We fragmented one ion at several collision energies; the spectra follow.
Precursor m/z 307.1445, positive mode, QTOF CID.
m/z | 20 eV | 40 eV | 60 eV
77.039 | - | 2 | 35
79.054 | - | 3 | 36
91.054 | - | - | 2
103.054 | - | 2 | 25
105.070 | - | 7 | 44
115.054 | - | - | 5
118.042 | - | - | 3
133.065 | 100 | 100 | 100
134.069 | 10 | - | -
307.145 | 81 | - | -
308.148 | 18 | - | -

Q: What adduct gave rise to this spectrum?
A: [M+H]+
Q: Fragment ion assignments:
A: 133.065 C9H9O+; 105.070 C8H9+; 103.054 C8H7+; 79.054 C6H7+; 77.039 C6H5+
Q: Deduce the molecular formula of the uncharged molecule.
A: C19H18N2O2
Q: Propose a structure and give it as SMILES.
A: Cc1ccc2nc(CCc3ccc4c(c3)CCO4)[nH]c(=O)c2c1
